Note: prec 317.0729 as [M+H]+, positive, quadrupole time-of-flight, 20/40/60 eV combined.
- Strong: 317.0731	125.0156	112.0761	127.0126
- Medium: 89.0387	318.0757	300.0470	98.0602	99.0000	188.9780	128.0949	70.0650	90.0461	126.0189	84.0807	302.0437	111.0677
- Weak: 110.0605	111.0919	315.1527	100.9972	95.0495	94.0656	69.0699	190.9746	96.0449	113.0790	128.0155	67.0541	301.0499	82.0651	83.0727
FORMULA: C13H17ClN2O3S
FRAGMENTS: 300.0470 C13H15ClNO3S+, 188.9780 C7H6ClO2S+, 128.0949 C6H12N2O+, 125.0156 C7H6Cl+, 112.0761 C6H10NO+, 98.0602 C5H8NO+, 89.0387 C7H5+, 70.0650 C4H8N+
NEUTRAL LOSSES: H3N (ammonia) to 300.0470
RDBE: 6
SMILES: C1CC(C)(CNS(=O)(=O)c2cccc(Cl)c2C)NC1=O
NAME: 3-chloro-2-methyl-N-[(2-methyl-5-oxopyrrolidin-2-yl)methyl]benzene-1-sulfonamide
